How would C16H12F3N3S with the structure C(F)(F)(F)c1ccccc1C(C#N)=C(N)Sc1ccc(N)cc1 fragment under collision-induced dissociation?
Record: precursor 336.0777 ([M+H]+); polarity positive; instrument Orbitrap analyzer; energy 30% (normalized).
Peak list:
strong (>30%): 93.057 [C6H7N+]
medium (5-30%): 126.037 [C6H8NS+] 124.021 [C6H6NS+] 94.065 [C6H8N+] 336.078 [C16H13F3N3S+]
weak (<5%): 216.009 [C9H5F3NS+] 243.020 [C10H6F3N2S+] 296.066 [C16H11FN3S+] 174.024 [C9H6N2S+]
